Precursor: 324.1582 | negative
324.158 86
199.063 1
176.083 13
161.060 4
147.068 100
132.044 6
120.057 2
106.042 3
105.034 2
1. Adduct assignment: [M-H]-
2. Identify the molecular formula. C16H19N7O
3. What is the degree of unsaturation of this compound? 11
4. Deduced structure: Cc1cc2c(NC3CC(=O)N(C)C3c3ccnn3C)nccn2n1
5. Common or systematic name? (4R,5R)-1-methyl-5-(1-methyl-1H-pyrazol-5-yl)-4-({2-methylpyrazolo[1,5-a]pyrazin-4-yl}amino)pyrrolidin-2-one
6. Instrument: Bruker timsTOF Pro 2
7. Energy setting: 20/40/60 eV combined
8. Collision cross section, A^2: 179.4
